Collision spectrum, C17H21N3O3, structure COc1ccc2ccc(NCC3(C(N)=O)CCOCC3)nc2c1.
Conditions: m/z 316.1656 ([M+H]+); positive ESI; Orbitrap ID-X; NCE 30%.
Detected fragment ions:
(187.0869,1.00)
(201.0663,0.03)
(271.1450,0.06)
(299.1397,0.45)
(316.1663,0.27)
